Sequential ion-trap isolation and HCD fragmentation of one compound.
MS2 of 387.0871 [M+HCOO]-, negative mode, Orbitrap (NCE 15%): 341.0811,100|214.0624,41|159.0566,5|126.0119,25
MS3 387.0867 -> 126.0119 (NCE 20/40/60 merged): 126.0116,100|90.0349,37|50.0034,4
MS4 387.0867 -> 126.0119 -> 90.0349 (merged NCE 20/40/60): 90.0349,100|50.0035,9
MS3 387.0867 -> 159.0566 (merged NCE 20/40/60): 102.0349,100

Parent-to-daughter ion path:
C18H16ClN4O4- -(C12H11N3O4)-> C6H5ClN- -(ClH)-> C6H4N-
C18H16ClN4O4- -(C9H9ClN2O3)-> C9H7N2O-
Question: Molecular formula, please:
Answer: C17H15ClN4O2
Question: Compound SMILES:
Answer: Cn1nc(CNC(=O)Nc2ccccc2Cl)c2ccccc2c1=O
